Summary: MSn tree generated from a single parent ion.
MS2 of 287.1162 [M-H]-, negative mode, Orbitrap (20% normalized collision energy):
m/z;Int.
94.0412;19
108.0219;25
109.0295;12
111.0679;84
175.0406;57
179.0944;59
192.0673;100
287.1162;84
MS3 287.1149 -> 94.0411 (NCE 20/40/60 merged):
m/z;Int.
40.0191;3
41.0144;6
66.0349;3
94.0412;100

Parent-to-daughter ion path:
C14H15N4O3- -(C10H11NO3)-> C4H4N3-
Q: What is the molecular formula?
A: C14H16N4O3
Q: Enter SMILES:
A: CC(NC(=O)C1Oc2ccccc2OC1C)c1ncn[nH]1
